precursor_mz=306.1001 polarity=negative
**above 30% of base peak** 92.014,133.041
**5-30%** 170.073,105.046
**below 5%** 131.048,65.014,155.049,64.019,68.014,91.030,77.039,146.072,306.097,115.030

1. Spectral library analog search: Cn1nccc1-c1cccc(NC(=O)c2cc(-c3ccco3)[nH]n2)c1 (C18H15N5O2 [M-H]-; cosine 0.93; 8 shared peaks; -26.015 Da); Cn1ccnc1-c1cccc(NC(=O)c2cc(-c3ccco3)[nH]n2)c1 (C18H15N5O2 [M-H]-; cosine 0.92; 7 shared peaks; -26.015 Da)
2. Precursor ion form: [M-H]-
3. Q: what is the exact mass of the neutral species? 307.1069
4. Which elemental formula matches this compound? C16H13N5O2
5. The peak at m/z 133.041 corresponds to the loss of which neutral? C9H7N3O
6. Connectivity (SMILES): c1(NC(=O)c2cc(-c3ccco3)[nH]n2)ccc2cnn(C)c2c1
7. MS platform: Bruker timsTOF Pro 2
8. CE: 40 eV
9. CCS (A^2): 177.6
